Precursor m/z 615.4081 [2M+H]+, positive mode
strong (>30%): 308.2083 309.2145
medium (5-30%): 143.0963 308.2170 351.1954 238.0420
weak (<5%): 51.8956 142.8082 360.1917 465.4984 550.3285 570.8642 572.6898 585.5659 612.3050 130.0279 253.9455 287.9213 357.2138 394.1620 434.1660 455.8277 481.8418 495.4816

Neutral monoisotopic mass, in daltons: 307.2008. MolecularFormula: C15H25N5O2. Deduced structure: CN(C)c1noc(CNC(=O)NC2CC2C2CCCCC2)n1. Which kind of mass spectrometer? Bruker timsTOF Pro 2. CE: 20 eV. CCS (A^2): 247.8.
